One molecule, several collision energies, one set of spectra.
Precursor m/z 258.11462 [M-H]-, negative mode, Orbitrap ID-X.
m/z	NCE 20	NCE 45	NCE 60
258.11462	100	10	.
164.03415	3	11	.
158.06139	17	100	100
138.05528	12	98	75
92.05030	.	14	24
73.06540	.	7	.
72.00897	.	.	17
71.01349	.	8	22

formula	C12H18FNO4
smiles	CC(C)(C)OC(=O)N1C2CC(F)C(C2)C1C(=O)O
